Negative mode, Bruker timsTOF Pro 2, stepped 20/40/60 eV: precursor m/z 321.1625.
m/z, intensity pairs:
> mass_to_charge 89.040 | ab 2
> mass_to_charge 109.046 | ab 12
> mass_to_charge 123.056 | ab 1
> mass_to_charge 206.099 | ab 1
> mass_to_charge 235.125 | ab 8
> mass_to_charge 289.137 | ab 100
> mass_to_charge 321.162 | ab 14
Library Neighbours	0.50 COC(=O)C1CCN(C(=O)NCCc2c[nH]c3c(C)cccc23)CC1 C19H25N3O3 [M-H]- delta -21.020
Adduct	[M-H]-
Neutral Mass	322.1693
Formula	C17H23FN2O3
Precursor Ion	C17H22FN2O3-
Rdbe	7
Groups	amide, methoxy, benzene ring, piperidine, aryl fluoride
Smiles	COCCC(=O)N1CCC(NC(=O)c2ccc(F)cc2C)CC1
